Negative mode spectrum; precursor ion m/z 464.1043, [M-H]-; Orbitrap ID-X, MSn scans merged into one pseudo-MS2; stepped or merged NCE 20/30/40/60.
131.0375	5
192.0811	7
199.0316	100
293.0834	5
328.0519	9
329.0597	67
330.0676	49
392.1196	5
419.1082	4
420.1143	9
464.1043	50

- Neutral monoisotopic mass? 465.1132
- Formula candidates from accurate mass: C29H20ClNO3 (-3.4 ppm), C21H22Cl2FN5O2 (-4.0 ppm), C15H27ClF6NO2PS (+4.9 ppm); 169 CHNOPSFCl formulas within 5 ppm
- Elemental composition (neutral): C29H20ClNO3
- Which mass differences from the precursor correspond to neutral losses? CO2 (carbon dioxide) to 420.1143
- Suggested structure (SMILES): O=C(O)c1cccc(CN2C(=O)C(=C(c3ccccc3)c3ccc(Cl)cc3)c3ccccc32)c1
